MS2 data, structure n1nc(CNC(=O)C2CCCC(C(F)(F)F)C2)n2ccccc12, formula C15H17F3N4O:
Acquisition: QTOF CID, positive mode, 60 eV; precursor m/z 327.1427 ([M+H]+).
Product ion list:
S above 30% of base peak at m/z 132.0560, 131.0673, 120.0561, 111.0608, 109.0450, 93.0450, 78.0339.
M 5-30% at m/z 145.0455, 103.0360, 95.0604, 91.0548.
W below 5% at m/z 151.0734.
CCS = 175.4
